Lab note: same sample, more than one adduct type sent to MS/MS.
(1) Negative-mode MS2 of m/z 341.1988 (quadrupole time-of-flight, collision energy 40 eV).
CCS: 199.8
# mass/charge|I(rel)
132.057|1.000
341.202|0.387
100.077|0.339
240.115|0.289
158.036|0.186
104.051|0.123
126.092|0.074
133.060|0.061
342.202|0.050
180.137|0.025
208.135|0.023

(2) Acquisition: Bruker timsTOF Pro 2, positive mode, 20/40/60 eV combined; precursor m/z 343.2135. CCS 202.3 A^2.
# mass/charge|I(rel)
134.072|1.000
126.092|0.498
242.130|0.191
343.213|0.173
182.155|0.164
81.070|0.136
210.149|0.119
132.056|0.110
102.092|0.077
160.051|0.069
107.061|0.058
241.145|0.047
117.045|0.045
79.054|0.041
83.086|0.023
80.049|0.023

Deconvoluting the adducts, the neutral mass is 342.2061 from 341.1988 as [M-H]-; 342.2062 from 343.2135 as [M+H]+.
{"formula": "C19H26N4O2", "fragments": "from the [M+H]+ precursor, 242.130 C14H16N3O+; 182.155 C11H20NO+; 134.072 C7H8N3+; 126.092 C7H12NO+; 81.070 C6H9+", "smiles": "CC(C)(C)C(=O)NC1CCC(C(=O)Nc2ccc3c[nH]nc3c2)CC1"}
